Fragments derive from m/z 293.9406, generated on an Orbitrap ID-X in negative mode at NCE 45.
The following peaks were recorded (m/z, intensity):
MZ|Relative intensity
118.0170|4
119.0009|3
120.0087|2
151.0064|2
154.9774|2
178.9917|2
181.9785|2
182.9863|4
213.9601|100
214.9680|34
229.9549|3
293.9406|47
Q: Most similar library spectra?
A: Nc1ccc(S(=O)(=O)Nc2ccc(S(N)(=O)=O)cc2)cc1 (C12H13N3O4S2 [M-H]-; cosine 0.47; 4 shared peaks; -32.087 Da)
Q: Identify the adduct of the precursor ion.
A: [M-H]-
Q: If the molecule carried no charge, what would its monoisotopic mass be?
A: 294.9488
Q: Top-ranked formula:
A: C7H6ClN3O4S2
Q: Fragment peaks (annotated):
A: 214.9680 C7H4ClN2O2S-; 213.9601 C7H3ClN2O2S-
Q: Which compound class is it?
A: Benzothiadiazines
Q: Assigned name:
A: chlorothiazide
Q: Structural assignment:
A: NS(=O)(=O)c1cc2c(cc1Cl)NC=NS2(=O)=O
